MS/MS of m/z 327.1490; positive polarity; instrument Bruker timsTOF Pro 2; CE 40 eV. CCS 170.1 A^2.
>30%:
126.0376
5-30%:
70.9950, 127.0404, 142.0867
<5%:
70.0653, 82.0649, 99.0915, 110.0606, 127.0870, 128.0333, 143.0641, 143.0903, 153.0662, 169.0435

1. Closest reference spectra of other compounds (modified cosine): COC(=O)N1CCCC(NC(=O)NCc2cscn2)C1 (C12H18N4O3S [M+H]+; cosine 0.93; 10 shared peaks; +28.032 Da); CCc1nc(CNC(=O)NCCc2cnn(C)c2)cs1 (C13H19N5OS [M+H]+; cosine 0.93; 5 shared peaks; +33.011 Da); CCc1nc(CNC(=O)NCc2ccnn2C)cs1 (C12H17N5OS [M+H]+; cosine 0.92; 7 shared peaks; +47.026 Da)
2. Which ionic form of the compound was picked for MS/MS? [M+H]+
3. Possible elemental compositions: C15H28Cl2O3 (+0.5 ppm), C14H22N4O3S (+1.4 ppm), C14H20ClFN6 (-1.5 ppm), C12H19FN8S (-6.2 ppm), C14H27FO3S2 (+9.7 ppm); 44 CHNOPSFCl formulas within 10 ppm
4. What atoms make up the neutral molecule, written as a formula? C14H22N4O3S
5. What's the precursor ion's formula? C14H23N4O3S+
6. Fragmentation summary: 153.0662 C7H9N2O2+; 143.0641 C6H11N2S+; 142.0867 C7H12NO2+; 128.0333 C5H6NO3+; 126.0376 C6H8NS+
7. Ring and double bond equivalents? 6
8. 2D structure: CCc1nc(CNC(=O)NC2CCCN(C(=O)OC)C2)cs1
